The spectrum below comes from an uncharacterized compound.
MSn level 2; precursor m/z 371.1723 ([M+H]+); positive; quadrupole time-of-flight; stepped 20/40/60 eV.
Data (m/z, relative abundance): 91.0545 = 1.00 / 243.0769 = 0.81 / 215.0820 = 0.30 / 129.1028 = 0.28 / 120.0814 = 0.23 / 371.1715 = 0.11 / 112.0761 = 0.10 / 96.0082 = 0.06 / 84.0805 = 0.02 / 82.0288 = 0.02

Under [M+H]+, neutral M equals 371.1723 - 1.0073 = 370.1650 Da.
Formula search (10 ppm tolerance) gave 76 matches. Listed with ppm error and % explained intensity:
C12H22N10O2S +0.6 ppm, 100%
C19H22N4O4 +2.5 ppm, 100%
C17H19FN8O -4.2 ppm, 100%
C14H23ClN8O2 +4.8 ppm, 100%
C13H23N8O3P +5.3 ppm, 100%
Tied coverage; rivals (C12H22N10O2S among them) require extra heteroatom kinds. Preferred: C19H22N4O4, +2.5 ppm, RDBE 11.
Fragment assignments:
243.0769 C13H11N2O3+, loss of C6H12N2O
215.0820 C12H11N2O2+, loss of C7H12N2O2
129.1028 C6H13N2O+, loss of C13H10N2O3
112.0761 C6H10NO+, loss of C13H13N3O3
96.0082 C4H2NO2+, loss of C15H21N3O2
91.0545 C7H7+, loss of C12H16N4O4; benzyl/tropylium
Our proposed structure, NC(=O)C1CCN(C(=O)Cn2c(=O)ccn(Cc3ccccc3)c2=O)CC1, matches the formula C19H22N4O4.
